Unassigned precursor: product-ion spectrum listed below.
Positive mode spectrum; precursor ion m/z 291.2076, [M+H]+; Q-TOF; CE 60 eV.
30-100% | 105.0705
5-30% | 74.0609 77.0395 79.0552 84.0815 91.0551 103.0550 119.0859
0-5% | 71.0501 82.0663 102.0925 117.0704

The [M+H]+ assignment implies a neutral mass of 291.2076 - 1.0073 = 290.2003 Da.
Neutral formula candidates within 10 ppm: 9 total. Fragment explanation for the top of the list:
C10H26N8S +0.7 ppm, 19%
C17H26N2O2 +3.1 ppm, 100%
C10H23FN8O +8.4 ppm, 29%
C12H24F2N6 -9.4 ppm, 19%
C17H26N2O2 accounts for the largest share of fragment intensity and is selected (+3.1 ppm, RDBE 6).
Reading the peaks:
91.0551 C7H7+, loss of C10H20N2O2
84.0815 C5H10N+, loss of C12H17NO2
79.0552 C6H7+, loss of C11H20N2O2
77.0395 C6H5+, loss of C11H22N2O2; phenyl
74.0609 C3H8NO+, loss of C14H19NO
These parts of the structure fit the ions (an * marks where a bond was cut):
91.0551 *c1cccc(C)c1
79.0552 *c1cccc(*)c1
77.0395 *c1cccc(*)c1
The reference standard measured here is 3-methyl-1-[2-methyl-2-(3-methylphenyl)propyl]-3-(oxolan-3-yl)urea, C17H26N2O2, Cc1cccc(C(C)(C)CNC(=O)N(C)C2CCOC2)c1.
Stereochemistry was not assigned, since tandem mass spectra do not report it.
